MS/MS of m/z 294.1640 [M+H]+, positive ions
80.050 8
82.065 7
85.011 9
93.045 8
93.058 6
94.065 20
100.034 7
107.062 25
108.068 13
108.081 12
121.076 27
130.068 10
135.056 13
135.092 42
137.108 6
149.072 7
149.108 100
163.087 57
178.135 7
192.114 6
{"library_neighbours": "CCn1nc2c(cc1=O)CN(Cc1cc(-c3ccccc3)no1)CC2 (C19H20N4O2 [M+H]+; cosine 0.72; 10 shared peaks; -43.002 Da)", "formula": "C15H23N3OS", "fragments": "163.087 C9H11N2O+; 135.092 C8H11N2+; 121.076 C7H9N2+; 107.062 C6H7N2+; 94.065 C6H8N+", "smiles": "CSC1CCN(C(=O)c2c3c(nn2C)CCCC3)CC1", "instrument": "Bruker timsTOF Pro 2", "collision_energy": "60 eV", "ccs": "173.5"}
